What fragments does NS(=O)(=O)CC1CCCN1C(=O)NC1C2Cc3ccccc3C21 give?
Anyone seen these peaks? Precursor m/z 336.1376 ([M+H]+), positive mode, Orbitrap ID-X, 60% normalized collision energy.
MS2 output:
# MZ	I(rel)
56.0492	4
65.0383	5
67.0539	100
70.0648	47
82.0648	4
84.0804	22
110.0597	6
128.0616	5
129.0695	21
148.0423	8
